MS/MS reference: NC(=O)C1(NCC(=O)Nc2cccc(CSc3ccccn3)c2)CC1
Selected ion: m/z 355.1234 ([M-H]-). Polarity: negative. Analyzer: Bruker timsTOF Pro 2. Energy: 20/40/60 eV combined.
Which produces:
Abundant (above 30% of base peak): 110.0073 [C5H4NS-], 139.0509 [C6H7N2O2-], 215.0651 [C12H11N2S-]. Less abundant (5-30%): 181.0770 [C12H9N2-], 355.1234 [C18H19N4O2S-]. Low abundance (below 5%): 96.0456 [C5H6NO-].
Ion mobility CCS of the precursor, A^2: 189.7
